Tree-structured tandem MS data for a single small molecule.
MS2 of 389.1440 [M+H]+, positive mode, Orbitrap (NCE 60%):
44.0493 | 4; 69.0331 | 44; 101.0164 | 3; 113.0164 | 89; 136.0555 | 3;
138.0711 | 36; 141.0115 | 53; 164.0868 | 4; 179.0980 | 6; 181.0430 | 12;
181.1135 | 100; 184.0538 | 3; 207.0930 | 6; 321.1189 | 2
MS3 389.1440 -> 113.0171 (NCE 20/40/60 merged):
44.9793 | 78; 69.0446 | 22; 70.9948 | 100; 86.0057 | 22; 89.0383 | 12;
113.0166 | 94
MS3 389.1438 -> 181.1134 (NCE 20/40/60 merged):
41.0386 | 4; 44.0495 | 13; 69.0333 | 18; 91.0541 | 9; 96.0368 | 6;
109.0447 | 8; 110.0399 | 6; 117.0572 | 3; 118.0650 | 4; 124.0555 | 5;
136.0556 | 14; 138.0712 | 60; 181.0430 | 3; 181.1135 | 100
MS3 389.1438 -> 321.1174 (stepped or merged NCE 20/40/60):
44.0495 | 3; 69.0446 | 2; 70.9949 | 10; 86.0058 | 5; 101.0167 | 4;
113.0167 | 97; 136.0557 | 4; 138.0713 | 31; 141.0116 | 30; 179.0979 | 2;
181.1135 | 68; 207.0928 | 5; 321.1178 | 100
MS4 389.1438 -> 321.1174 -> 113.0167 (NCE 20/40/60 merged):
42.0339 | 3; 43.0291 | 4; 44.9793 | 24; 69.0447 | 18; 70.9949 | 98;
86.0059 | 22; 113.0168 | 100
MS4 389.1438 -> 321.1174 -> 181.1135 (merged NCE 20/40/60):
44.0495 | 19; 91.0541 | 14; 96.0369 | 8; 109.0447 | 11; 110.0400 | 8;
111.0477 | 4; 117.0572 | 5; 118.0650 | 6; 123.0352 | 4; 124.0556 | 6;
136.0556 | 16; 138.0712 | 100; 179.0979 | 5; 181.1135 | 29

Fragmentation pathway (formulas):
C19H22FN4O2S+ -(C15H17FN2O2)-> C4H5N2S+
C19H22FN4O2S+ -(C9H8N2O2S)-> C10H14FN2+
C19H22FN4O2S+ -(C4H4O)-> C15H18FN4OS+ -(C11H13FN2O)-> C4H5N2S+
C19H22FN4O2S+ -(C4H4O)-> C15H18FN4OS+ -(C5H4N2OS)-> C10H14FN2+
FORMULA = C19H21FN4O2S
SMILES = O=C(Nc1nc(CC(=O)N2CCN(c3ccc(F)cc3)CC2)cs1)C1CC1
